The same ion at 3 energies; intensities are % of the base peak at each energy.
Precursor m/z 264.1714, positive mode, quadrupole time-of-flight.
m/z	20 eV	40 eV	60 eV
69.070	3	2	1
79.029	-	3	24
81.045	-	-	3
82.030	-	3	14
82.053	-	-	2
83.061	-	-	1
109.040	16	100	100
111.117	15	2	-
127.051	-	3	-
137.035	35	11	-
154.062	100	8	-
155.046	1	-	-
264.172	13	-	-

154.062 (C6H8N3O2+) rules the low-energy spectrum, and 109.040 (C5H5N2O+) rules the high-energy one.
{"adduct": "[M+H]+", "formula": "C14H21N3O2", "smiles": "CC1CCCC(C)C1NC(=O)c1cncc(OC)n1"}
